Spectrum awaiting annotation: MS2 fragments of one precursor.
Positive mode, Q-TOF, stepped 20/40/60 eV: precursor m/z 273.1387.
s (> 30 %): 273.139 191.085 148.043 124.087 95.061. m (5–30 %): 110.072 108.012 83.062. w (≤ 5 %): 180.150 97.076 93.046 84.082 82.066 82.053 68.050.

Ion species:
[M+H]+
What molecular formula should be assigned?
C11H20N4O2S
Suggested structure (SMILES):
CC1CCN(S(=O)(=O)N(C)Cc2cnn(C)c2)C1
